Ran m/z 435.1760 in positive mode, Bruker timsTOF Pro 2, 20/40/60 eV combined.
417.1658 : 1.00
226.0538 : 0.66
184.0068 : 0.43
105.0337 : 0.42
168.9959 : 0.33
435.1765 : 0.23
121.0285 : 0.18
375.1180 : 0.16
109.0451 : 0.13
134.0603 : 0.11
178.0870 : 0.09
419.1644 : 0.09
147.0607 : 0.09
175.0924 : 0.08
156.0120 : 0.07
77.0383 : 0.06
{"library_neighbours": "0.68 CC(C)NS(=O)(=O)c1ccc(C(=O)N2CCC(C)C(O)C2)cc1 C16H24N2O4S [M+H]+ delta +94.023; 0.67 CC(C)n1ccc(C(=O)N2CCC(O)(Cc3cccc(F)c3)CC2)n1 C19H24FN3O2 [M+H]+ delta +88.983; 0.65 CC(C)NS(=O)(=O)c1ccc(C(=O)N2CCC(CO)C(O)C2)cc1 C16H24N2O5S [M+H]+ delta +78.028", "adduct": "[M+H]+", "formula": "C22H27FN2O4S", "fragments": "417.1658 C22H26FN2O3S+, 184.0068 C7H6NO3S+, 105.0337 C7H5O+", "neutral_losses": "H2O (water) to 417.1658", "diagnostic_ions": "109.0451 = fluorobenzyl, 105.0337 = benzoyl, 77.0383 = phenyl", "name": "3-{4-[(2-fluorophenyl)methyl]-4-hydroxypiperidine-1-carbonyl}-N-(propan-2-yl)benzene-1-sulfonamide", "smiles": "CC(C)NS(=O)(=O)c1cccc(C(=O)N2CCC(O)(Cc3ccccc3F)CC2)c1"}
